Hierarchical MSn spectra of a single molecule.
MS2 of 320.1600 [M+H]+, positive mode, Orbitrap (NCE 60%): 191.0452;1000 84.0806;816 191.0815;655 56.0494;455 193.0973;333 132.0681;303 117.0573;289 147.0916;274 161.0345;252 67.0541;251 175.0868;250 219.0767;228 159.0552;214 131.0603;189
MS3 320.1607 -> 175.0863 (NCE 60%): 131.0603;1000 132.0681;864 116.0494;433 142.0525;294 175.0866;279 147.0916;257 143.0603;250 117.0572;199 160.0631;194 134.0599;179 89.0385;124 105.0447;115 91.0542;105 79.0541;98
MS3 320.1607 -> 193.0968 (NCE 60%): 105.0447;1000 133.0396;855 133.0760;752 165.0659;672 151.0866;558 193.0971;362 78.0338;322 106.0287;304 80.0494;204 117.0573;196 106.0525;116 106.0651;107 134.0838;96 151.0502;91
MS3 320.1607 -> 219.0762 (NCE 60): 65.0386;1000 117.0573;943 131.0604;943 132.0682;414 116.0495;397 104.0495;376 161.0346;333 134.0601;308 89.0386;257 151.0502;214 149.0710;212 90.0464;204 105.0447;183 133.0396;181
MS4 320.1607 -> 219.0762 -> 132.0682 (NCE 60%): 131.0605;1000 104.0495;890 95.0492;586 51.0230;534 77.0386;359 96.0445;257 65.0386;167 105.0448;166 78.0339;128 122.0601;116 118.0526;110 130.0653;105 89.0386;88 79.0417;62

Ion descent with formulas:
C16H22N3O4+ -(C6H11NO3)-> C10H11N2O+
C16H22N3O4+ -(C6H9NO2)-> C10H13N2O2+
C16H22N3O4+ -(C5H11NO)-> C11H11N2O3+ -(C3H3O3)-> C8H8N2+
Formula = C16H21N3O4
Smiles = C1C(O)CCCN1C(=O)N1CCCc2cc(C(=O)OC)cnc21
